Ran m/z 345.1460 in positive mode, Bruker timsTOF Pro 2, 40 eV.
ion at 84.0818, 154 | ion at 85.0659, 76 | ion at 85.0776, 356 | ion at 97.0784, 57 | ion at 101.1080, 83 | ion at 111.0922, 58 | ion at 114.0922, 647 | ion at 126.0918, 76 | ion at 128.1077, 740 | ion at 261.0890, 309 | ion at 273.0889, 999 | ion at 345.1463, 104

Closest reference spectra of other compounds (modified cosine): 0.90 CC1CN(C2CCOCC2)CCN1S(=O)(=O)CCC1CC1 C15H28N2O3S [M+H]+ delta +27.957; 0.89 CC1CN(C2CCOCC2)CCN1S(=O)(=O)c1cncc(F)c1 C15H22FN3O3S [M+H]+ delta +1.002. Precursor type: [M+H]+. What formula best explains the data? C13H23F3N2O3S. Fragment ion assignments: 273.0889 C9H16F3N2O2S+, 128.1077 C7H14NO+, 114.0922 C6H12NO+. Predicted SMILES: CC1CN(C2CCOCC2)CCN1S(=O)(=O)CCC(F)(F)F.
